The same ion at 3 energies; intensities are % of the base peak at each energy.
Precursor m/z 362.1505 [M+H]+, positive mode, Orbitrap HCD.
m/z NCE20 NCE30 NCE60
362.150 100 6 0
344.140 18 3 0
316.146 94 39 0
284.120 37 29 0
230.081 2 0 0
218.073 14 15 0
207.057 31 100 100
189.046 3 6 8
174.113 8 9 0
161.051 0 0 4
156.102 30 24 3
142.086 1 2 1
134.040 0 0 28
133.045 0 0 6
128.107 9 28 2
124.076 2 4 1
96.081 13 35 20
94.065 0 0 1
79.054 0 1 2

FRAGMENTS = 344.140 C18H19FN3O3+, 316.146 C17H19FN3O2+, 284.120 C16H15FN3O+, 218.073 C11H9FN3O+, 156.102 C8H14NO2+, 128.107 C7H14NO+, 96.081 C6H10N+
FORMULA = C18H20FN3O4
SMILES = COCC1(C(=O)O)CCN(C(=O)c2cc(-c3ccc(F)cc3)n[nH]2)CC1
